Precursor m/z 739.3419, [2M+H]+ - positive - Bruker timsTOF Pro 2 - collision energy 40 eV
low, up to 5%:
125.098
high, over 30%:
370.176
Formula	C20H23N3O4
Precursor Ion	C40H47N6O8+
Fragments	370.176 C20H24N3O4+
Groups	carboxylic acid; amide; benzene ring; pyrazole
Smiles	Cc1c(C(=O)O)cnn1-c1ccc(C(=O)NC2C3CCOC3C2(C)C)cc1
